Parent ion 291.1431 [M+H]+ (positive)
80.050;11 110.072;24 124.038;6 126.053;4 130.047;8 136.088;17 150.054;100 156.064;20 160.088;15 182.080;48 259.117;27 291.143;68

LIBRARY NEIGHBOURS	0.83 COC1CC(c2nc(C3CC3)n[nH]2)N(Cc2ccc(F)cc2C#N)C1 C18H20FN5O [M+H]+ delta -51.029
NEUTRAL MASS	290.1354
FORMULA	C12H17F3N4O
FRAGMENTS	259.117 C11H14F3N4+, 182.080 C7H11F3NO+, 156.064 C5H9F3NO+, 150.054 C6H7F3N+, 126.053 C4H7F3N+, 124.038 C4H5F3N+, 80.050 C5H6N+
NAME	3-cyclopropyl-5-[(2S,4R)-4-methoxy-1-(2,2,2-trifluoroethyl)pyrrolidin-2-yl]-1H-1,2,4-triazole
SMILES	COC1CC(c2nc(C3CC3)n[nH]2)N(CC(F)(F)F)C1
INSTRUMENT	Bruker timsTOF Pro 2
COLLISION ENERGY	stepped 20/40/60 eV
CCS	160.0
